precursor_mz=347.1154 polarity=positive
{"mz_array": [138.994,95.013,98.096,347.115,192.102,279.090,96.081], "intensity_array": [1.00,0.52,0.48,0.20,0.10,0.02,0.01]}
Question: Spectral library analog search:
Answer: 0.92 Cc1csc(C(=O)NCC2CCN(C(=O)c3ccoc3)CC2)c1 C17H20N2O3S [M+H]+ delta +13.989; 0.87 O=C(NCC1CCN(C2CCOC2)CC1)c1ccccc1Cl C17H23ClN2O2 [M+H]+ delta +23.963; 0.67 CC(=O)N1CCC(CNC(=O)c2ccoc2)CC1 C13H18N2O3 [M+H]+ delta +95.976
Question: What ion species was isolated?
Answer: [M+H]+
Question: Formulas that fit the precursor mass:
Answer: C18H19ClN2O3 (-0.9 ppm), C11H18F4N4O2S (-1.5 ppm), C12H20F2O9 (+1.7 ppm); 43 CHNOPSFCl formulas within 5 ppm
Question: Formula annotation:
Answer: C18H19ClN2O3
Question: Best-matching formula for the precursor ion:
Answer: C18H20ClN2O3+
Question: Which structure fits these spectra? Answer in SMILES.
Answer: O=C(NCC1CCN(C(=O)c2ccoc2)CC1)c1ccccc1Cl
Question: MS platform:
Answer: Orbitrap ID-X
Question: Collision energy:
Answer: NCE 30
